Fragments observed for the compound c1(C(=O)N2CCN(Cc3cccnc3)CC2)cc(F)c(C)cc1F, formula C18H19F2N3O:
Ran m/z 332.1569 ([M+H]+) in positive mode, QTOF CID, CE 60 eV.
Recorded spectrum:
{(80.0497, 11); (92.0500, 29); (93.0577, 39); (94.0657, 73); (101.0203, 16); (107.0297, 10); (127.0363, 89); (155.0310, 100)}
Collision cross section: 178.0
